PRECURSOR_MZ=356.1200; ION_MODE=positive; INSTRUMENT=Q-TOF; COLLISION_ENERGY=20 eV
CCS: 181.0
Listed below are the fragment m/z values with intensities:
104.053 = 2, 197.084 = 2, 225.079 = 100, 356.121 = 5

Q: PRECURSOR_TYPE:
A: [M+H]+
Q: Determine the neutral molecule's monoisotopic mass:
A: 355.1121
Q: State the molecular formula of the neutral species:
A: C16H22ClN3O2S
Q: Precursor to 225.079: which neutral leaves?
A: C5H9NOS
Q: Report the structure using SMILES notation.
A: CSCCC(N)C(=O)N(C)C1CCN(c2ccccc2Cl)C1=O
